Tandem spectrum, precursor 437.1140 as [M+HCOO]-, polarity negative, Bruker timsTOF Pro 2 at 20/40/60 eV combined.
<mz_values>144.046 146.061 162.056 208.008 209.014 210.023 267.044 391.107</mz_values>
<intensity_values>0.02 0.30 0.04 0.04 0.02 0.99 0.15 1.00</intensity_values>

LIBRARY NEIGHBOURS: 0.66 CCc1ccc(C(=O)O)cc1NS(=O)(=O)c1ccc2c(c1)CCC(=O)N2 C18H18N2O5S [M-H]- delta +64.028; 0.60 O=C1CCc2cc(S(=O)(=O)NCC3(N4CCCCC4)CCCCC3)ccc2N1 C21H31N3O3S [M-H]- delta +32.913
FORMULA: C17H20N4O5S
SMILES: CCc1noc(C2CC(O)CN2S(=O)(=O)c2ccc3c(c2)C(=O)NCC3)n1
